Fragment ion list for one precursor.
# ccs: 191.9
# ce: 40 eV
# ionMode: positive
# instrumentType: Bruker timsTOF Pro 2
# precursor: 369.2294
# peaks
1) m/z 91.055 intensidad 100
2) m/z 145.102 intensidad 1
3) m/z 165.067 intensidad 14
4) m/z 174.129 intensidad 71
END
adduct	[M+H]+
formula	C21H28N4O2
smiles	c1ccccc1CN1CCC(N(C)C(=O)c2nn3c(c2C)OCCC3)CC1
